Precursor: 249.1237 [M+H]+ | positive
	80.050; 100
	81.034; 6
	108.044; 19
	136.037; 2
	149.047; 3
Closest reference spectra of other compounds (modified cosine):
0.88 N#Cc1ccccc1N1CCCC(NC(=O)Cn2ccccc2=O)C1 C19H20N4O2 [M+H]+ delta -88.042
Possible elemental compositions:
C13H16N2O3 (+1.3 ppm), C11H18F2N2S (+2.2 ppm), C8H17ClN6O (+4.8 ppm), C8H16F4N2O2 (+6.6 ppm), C13H19ClF2 (+8.4 ppm); 11 CHNOPSFCl formulas within 10 ppm
Assigned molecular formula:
C13H16N2O3
What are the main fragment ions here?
108.044 C6H6NO+; 80.050 C5H6N+
If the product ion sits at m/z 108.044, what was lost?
C7H11NO2
Inferred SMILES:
CCC(=O)Nc1ccc(O)c(C(=O)NC2CC2)c1
Instrument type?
Bruker timsTOF Pro 2
Which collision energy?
60 eV
CCS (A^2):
158.7
